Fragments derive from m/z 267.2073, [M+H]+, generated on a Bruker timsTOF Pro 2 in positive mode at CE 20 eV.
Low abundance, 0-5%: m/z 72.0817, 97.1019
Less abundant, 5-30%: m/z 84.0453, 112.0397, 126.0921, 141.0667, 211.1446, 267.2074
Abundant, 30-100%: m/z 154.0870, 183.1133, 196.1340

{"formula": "C15H26N2O2", "smiles": "CC(C)N1CC(C(=O)N2CC(C)(C)C2(C)C)CC1=O"}
